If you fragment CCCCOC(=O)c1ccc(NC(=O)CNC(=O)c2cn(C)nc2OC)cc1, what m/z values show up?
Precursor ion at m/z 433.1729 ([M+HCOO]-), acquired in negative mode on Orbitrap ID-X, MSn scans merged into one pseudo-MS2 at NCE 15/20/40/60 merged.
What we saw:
[41.9983, 2]
[91.0427, 45]
[92.0505, 8]
[108.0329, 3]
[135.0323, 67]
[136.0402, 5]
[179.0335, 11]
[192.1027, 100]
[194.0569, 24]
[387.1669, 60]
